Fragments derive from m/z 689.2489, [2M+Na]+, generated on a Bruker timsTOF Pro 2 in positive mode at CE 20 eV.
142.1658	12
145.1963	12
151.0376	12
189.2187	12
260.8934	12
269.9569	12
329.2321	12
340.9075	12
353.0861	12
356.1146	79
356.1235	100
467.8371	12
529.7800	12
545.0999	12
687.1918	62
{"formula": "C14H18F3N3O3", "precursor_ion": "C28H36F6N6NaO6+"}
